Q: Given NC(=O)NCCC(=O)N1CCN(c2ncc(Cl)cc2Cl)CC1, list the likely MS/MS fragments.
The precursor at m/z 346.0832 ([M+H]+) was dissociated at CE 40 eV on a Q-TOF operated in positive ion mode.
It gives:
MZ <- c(286.051, 258.020, 243.009, 242.026, 232.041, 230.024, 216.010, 215.014, 188.999, 167.082, 98.024)
RelativeIntensity <- c(145, 76, 47, 20, 469, 35, 48, 86, 999, 41, 23)
annotation <- c("C12H14Cl2N3O+", "C10H10Cl2N3O+", "C10H9Cl2N2O+", "C10H10Cl2N3+", "C9H12Cl2N3+", "C9H10Cl2N3+", "C8H8Cl2N3+", "C9H9Cl2N2+", "C7H7Cl2N2+", "C8H11N2O2+", "C4H4NO2+")
Collision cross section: 182.5
